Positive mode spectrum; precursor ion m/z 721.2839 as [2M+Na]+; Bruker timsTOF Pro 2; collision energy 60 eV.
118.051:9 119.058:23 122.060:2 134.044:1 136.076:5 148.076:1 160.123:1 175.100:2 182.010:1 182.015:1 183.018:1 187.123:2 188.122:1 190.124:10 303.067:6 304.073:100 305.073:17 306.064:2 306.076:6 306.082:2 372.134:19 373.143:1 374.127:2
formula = C17H23N3O3S
fragments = 304.073 C12H15N3NaO3S+, 190.124 C12H16NO+, 119.058 C5H8N2Na+
rdbe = 8
name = N-(1-cyclopropylethyl)-N-(4-methoxyphenyl)-1,2-dimethyl-1H-imidazole-4-sulfonamide
smiles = COc1ccc(N(C(C)C2CC2)S(=O)(=O)c2cn(C)c(C)n2)cc1
